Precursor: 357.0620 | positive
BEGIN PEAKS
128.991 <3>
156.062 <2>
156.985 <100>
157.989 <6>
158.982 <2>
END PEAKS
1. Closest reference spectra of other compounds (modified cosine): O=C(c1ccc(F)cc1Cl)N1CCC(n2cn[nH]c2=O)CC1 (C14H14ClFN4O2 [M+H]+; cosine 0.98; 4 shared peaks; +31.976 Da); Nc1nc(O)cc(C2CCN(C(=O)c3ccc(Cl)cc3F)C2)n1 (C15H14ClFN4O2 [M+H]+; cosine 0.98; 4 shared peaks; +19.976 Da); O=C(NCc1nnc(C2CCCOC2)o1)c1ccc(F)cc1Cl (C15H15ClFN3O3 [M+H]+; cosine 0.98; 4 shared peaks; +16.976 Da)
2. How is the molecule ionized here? [M+H]+
3. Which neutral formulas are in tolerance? C16H12ClF3N2O2 (+2.2 ppm), C16H9FN4O5 (-2.7 ppm), C13H9N8O3P (+3.4 ppm); 144 CHNOPSFCl formulas within 10 ppm
4. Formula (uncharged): C16H12ClF3N2O2
5. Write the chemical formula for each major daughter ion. 156.985 C7H3ClFO+
6. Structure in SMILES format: c1(F)cc(Cl)ccc1C(=O)NC(C(=O)NC)c1ccc(F)c(F)c1
7. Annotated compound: 2-[(4-chloro-2-fluorophenyl)formamido]-2-(3,4-difluorophenyl)-N-methylacetamide
8. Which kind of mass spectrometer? Bruker timsTOF Pro 2
9. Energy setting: 40 eV
